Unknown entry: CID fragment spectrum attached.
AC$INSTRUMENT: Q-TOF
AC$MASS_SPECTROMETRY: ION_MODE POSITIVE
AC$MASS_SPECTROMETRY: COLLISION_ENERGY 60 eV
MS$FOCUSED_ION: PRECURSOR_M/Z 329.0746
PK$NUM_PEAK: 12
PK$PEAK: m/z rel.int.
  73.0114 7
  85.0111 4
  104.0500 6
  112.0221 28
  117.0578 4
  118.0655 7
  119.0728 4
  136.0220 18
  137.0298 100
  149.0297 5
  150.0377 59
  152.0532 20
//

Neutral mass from [M+H]+: 329.0746 - 1.0073 = 328.0673 Da.
Mass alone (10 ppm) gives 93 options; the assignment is C12H16N4O3S2, error +2.9 ppm, RDBE 7.
Fragments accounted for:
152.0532 C8H10NS+, loss of C4H7N3O3S
150.0377 C8H8NS+, loss of C4H9N3O3S
137.0298 C7H7NS+, loss of C5H10N3O3S
136.0220 C7H6NS+, loss of C5H11N3O3S
112.0221 C5H6NS+, loss of C7H11N3O3S
Product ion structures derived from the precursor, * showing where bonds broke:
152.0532 *C(c1ncc(C)s1)C1CC1
150.0377 *C(c1ncc(C)s1)C1CC1
137.0298 *c1cnc(C(*)C2CC2)s1
136.0220 *c1cnc(C(*)C2CC2)s1
The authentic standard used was 3-amino-N-[cyclopropyl(5-methyl-1,3-thiazol-2-yl)methyl]-5-methyl-1,2-oxazole-4-sulfonamide, C12H16N4O3S2, SMILES Cc1cnc(C(NS(=O)(=O)c2c(N)noc2C)C2CC2)s1.
